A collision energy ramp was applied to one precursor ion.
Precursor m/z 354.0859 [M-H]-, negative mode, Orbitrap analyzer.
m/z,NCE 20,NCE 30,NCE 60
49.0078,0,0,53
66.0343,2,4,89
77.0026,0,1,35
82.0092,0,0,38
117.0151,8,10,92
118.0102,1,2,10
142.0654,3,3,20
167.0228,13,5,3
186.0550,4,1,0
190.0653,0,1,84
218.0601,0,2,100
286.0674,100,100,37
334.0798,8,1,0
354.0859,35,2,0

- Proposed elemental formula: C16H13F4N3O2
- Propose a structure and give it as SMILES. O=C(c1ccccc1-n1cccc1)N1N=C(C(F)F)CC1(O)C(F)F
